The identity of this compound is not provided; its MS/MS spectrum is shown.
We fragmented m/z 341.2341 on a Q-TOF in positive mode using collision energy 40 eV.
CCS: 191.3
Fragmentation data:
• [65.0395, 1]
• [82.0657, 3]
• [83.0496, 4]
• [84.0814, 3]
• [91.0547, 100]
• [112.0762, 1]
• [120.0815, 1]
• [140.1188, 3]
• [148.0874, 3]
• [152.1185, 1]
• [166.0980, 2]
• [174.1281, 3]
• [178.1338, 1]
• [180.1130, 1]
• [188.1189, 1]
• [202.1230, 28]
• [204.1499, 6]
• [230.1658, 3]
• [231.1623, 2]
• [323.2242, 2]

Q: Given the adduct [M+H]+, what is the neutral mass? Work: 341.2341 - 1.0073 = 340.2268 Da.
At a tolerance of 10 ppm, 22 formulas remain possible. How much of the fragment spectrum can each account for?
C20H28N4O +1.5 ppm, 100%
C17H29FN4O2 -1.9 ppm, 83%
C18H33N2O2P -3.4 ppm, 83%
C19H33ClN2O -3.9 ppm, 82%
C13H25FN10 +6.0 ppm, 99%
C20H28N4O and C13H25FN10 tie on the fragments. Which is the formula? C20H28N4O (+1.5 ppm, RDBE 9).
Diagnostic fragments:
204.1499 C12H18N3+, loss of C8H11NO
202.1230 C13H16NO+, loss of C7H13N3
91.0547 C7H7+, loss of C13H22N4O; benzyl/tropylium
84.0814 C5H10N+, loss of C15H19N3O
83.0496 C5H7O+, loss of C15H22N4
82.0657 C5H8N+, loss of C15H21N3O
Interpreted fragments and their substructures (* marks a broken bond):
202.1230 *C(=O)C1CN(Cc2ccccc2)CC1C
91.0547 *Cc1ccccc1
84.0814 *C1CN(*)CC1C
82.0657 *C1CN(*)CC1C
The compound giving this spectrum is (3S,4S)-1-benzyl-4-methyl-N-[1-methyl-3-(propan-2-yl)-1H-pyrazol-4-yl]pyrrolidine-3-carboxamide, C20H28N4O, SMILES CC(C)c1nn(C)cc1NC(=O)C1CN(Cc2ccccc2)CC1C.
